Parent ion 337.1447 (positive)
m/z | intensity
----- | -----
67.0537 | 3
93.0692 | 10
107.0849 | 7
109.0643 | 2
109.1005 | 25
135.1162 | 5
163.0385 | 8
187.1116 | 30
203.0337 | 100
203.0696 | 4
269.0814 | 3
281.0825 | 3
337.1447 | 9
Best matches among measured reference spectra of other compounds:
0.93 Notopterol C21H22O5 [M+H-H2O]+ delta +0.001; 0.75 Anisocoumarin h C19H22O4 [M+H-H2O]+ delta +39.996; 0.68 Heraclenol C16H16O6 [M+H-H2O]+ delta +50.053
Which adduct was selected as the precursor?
[M+H]+
Molecular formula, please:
C21H20O4
Biosynthetic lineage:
Shikimates and Phenylpropanoids; Coumarins; Furocoumarins
Write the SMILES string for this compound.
C=C(C)C=CCC(C)=CCOc1c2ccoc2cc2oc(=O)ccc12
Compound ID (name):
Anhydronotoptol
Instrument:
Orbitrap ID-X
Energy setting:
20% (normalized)
